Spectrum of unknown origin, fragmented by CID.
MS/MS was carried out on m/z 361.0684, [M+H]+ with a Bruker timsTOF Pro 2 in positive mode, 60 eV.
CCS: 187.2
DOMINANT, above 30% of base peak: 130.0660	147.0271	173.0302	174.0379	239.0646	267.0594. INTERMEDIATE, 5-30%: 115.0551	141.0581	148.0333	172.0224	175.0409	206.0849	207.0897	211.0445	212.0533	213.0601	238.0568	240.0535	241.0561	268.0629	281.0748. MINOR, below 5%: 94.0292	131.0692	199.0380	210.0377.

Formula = C17H16N2O3S2
Smiles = CC1Cc2cc(-c3csc(-c4ccoc4)n3)ccc2N1S(C)(=O)=O
Name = 5-[2-(furan-3-yl)-1,3-thiazol-4-yl]-1-methanesulfonyl-2-methyl-2,3-dihydro-1H-indole
